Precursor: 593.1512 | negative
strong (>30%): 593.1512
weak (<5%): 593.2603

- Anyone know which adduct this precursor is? [M-H]-
- How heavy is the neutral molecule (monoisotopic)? 594.1585
- Which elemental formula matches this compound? C27H30O15
- Instrument: Orbitrap ID-X
- Which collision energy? 20% (normalized)
